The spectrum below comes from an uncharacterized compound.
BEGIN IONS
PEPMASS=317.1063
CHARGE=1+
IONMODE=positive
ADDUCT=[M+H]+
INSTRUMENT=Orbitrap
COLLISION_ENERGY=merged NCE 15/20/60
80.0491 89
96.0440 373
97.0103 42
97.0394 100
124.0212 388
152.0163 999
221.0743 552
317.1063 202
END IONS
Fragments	221.0743 C11H13N2OS+, 152.0163 C7H6NOS+, 124.0212 C6H6NS+, 97.0394 C4H5N2O+, 96.0440 C5H6NO+, 80.0491 C5H6N+
Formula	C15H16N4O2S
Groups	amide, thioether, pyridine, pyrrolidine, pyrimidine
Smiles	CSc1ncccc1C(=O)N1CCC(Oc2ncccn2)C1
